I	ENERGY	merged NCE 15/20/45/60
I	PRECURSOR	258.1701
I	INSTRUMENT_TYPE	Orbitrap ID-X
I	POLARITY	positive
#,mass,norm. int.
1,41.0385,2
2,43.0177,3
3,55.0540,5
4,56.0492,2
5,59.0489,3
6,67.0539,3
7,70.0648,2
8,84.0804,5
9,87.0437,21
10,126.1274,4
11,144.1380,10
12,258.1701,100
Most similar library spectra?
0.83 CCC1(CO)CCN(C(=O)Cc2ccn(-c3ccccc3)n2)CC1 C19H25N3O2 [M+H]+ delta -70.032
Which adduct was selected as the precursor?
[M+H]+
Candidate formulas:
C13H23NO4 (+0.4 ppm), C14H19N5 (-4.8 ppm)
Elemental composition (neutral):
C13H23NO4
Parent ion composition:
C13H24NO4+
Main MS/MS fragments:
144.1380 C8H18NO+, 87.0437 C4H7O2+, 55.0540 C4H7+
Molecular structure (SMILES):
O1CCOCC1C(=O)N1CCC(CC)(CO)CC1
